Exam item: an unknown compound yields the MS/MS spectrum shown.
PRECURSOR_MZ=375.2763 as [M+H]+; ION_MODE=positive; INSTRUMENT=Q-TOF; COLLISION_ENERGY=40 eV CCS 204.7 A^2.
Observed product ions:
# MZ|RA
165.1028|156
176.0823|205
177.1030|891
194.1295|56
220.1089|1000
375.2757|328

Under [M+H]+, neutral M equals 375.2763 - 1.0073 = 374.2690 Da.
Mass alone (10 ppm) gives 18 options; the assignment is C21H34N4O2, error +2.3 ppm, RDBE 7.
Can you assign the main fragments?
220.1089 C11H14N3O2+, loss of C10H21N
194.1295 C10H16N3O+, loss of C11H19NO
177.1030 C10H13N2O+, loss of C11H22N2O
176.0823 C9H10N3O+, loss of C12H25NO
165.1028 C9H13N2O+, loss of C12H22N2O
Structural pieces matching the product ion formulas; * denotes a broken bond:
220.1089 *C(=O)NCc1ccc(N2CCOCC2)nc1
194.1295 *NCc1ccc(N2CCOCC2)nc1
177.1030 *Cc1ccc(N2CCOCC2)nc1
165.1028 *c1ccc(N2CCOCC2)nc1
Note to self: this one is CC1(C)CCC(C)(CNC(=O)NCc2ccc(N3CCOCC3)nc2)CC1, C21H34N4O2.
